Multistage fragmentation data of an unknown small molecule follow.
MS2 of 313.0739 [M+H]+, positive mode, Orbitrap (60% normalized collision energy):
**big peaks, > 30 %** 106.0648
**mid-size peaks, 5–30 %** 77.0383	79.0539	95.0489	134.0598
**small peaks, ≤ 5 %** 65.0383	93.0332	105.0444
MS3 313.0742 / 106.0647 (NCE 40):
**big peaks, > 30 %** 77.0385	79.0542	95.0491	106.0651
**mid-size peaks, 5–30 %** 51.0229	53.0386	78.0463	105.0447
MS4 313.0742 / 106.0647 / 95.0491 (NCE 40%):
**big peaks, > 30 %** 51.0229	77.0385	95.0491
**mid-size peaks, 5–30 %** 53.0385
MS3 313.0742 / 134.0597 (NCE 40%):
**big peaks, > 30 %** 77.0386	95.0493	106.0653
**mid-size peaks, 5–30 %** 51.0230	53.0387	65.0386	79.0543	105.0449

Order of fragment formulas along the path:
C17H14ClN2O2+, minus C10H6ClNO2 gives C7H8N+
C17H14ClN2O2+, minus C9H6ClNO gives C8H8NO+
formula	C17H13ClN2O2
smiles	CN(C(=O)Oc1ccnc2cc(Cl)ccc12)c1ccccc1
name	7-chloro-4-quinolinyl methyl(phenyl)carbamate
